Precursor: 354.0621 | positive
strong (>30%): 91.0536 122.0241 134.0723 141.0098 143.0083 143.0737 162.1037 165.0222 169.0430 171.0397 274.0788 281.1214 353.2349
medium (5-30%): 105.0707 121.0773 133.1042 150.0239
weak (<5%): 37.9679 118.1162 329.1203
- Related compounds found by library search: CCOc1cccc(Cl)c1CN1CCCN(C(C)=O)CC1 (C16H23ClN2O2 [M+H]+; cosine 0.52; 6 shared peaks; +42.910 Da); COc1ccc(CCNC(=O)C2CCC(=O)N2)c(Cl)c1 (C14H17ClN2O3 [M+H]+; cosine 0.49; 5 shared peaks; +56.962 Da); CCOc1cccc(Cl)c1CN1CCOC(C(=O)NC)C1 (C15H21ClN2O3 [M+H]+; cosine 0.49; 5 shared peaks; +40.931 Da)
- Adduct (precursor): [M+H]+
- Formula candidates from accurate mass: C13H14F3NO5S (+1.0 ppm), C14H8ClN9O (+2.2 ppm), C10H22Cl2FN3OS2 (-4.9 ppm), C13H15ClF3N3OS (-8.0 ppm); 120 CHNOPSFCl formulas within 10 ppm
- Molecular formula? C13H14F3NO5S
- What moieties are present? carboxylic acid; sulfonamide; benzene ring; piperidine; trifluoromethyl
- Report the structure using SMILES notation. O=C(O)C1CCN(S(=O)(=O)c2cccc(OC(F)(F)F)c2)CC1
- Which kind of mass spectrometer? Bruker timsTOF Pro 2
- Energy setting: stepped 20/40/60 eV
- CCS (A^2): 181.3
